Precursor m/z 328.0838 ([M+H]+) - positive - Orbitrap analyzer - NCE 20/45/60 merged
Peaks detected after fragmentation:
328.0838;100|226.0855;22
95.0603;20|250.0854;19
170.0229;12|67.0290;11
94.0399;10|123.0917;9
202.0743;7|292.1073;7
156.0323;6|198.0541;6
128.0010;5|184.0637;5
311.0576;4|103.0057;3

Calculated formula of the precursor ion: C12H16Cl2N7+
Which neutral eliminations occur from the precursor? H3N (ammonia) to 311.0576, ClH (hydrogen chloride) to 292.1073
Empirical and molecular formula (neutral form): C12H15Cl2N7
Unsaturation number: 8
Deduced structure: CCN(CC)c1cc(Cl)nc(Nc2cc(Cl)nc(N)n2)n1
